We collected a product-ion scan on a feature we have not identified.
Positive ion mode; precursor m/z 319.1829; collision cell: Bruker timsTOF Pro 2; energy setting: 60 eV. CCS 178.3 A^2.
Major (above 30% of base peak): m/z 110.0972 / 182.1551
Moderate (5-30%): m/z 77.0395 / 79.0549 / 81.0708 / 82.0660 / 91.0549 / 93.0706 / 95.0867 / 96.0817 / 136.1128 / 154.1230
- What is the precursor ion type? [M+H]+
- Candidate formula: C18H23FN2O2
- Propose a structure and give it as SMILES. Fc1ccc2nc(CN3CCCC(CC4CCOC4)C3)oc2c1
